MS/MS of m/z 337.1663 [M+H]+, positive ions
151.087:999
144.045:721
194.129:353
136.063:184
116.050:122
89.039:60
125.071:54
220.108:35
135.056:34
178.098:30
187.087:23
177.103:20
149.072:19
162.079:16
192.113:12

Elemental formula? C19H20N4O2
Give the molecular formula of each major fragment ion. 194.129 C10H16N3O+; 151.087 C8H11N2O+; 144.045 C9H6NO+; 136.063 C7H8N2O+; 116.050 C8H6N+
Structure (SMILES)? COc1cccnc1N1CCN(C(=O)c2cc3ccccc3[nH]2)CC1
Compound: 2-[4-(3-methoxypyridin-2-yl)piperazine-1-carbonyl]-1H-indole
Instrument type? Bruker timsTOF Pro 2
Which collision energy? 40 eV
CCS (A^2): 179.4
